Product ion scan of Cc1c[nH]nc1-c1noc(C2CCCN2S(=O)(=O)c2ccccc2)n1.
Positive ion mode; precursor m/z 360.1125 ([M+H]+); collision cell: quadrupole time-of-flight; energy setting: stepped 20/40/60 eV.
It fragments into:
mz,intensity,formula
77.0385,67,C6H5+
141.0009,30,C6H5O2S+
142.9976,2,
210.0592,100,C10H12NO2S+
212.0566,6,
219.1121,3,
360.1128,4,C16H18N5O3S+
Ion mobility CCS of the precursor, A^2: 180.3
